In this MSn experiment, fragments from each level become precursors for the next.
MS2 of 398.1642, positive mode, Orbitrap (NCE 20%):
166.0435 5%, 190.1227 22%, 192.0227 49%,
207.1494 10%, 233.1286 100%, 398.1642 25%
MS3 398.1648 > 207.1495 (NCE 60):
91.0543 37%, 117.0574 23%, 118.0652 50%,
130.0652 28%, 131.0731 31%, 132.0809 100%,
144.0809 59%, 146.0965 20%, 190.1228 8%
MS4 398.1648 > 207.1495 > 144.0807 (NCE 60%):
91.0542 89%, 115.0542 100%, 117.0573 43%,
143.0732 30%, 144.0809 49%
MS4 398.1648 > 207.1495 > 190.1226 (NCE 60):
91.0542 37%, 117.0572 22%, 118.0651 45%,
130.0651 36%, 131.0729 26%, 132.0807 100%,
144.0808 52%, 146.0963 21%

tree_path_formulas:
C20H24N5O2S+ -(C8H5N3OS)-> C12H19N2O+ -(C2H9NO)-> C10H10N+
C20H24N5O2S+ -(C8H5N3OS)-> C12H19N2O+ -(H3N)-> C12H16NO+
Q: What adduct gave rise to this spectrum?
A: [M+H]+
Q: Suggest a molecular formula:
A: C20H23N5O2S
Q: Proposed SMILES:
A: CNc1c(C(=O)NCCc2ccccc2N2CCOCC2)sc2nccnc12
